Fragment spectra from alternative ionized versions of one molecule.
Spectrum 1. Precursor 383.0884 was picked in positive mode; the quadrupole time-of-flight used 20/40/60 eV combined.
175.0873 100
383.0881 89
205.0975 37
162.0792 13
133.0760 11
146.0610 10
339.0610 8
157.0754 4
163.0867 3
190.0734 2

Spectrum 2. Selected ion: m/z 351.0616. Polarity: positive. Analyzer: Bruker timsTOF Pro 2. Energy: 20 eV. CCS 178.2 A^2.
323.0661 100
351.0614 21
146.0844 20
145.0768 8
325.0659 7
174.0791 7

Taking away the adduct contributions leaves 382.0811 from 383.0884 as [M+H]+, 382.0805 from 351.0616 as [M+H-CH3OH]+.
FORMULA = C17H16F2N2O4S
FRAGMENTS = from the [M+H]+ precursor, 339.0610 C15H13F2N2O3S+; 205.0975 C11H13N2O2+; 162.0792 C9H10N2O+; 157.0754 C10H9N2+; 133.0760 C8H9N2+
SMILES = COCN1C(=O)CCc2cc(NS(=O)(=O)c3ccc(F)cc3F)ccc21
